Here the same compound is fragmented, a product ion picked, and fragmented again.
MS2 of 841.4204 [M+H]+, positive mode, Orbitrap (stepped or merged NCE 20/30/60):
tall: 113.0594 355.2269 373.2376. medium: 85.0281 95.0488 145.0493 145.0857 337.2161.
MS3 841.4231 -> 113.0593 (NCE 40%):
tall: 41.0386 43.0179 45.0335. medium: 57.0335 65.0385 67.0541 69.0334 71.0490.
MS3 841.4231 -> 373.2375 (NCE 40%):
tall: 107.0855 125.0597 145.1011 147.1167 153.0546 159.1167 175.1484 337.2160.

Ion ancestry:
C42H65O17+ -(C36H56O15)-> C6H9O2+
C42H65O17+ -(C19H32O13)-> C23H33O4+
1. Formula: C42H64O17
2. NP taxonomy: Terpenoids / Steroids
3. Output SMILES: COC1CC(OC2CCC3(C)C(CCC45CCC(C6=CC(=O)OC6)C(C)(CCC43)C5=O)C2)OC(C)C1OC1OC(COC2OC(CO)C(O)C(O)C2O)C(O)C(O)C1O
4. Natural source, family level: Apocynaceae
